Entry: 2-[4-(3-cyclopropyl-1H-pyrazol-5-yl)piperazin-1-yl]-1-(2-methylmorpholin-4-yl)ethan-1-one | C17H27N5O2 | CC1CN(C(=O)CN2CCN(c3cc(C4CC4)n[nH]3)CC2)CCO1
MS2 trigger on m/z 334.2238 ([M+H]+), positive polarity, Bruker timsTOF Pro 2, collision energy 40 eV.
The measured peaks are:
70.065:12 82.065:6 124.087:16 150.103:20 162.103:19 175.099:6 190.122:72 205.145:100
CCS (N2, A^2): 190.2
